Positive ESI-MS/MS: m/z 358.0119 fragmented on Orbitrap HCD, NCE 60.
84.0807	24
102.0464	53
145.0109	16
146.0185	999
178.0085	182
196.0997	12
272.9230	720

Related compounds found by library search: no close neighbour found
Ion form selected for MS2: [M+H]+
Chemical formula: C14H16INS
Annotation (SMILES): Ic1ccc2scc(CN3CCCCC3)c2c1
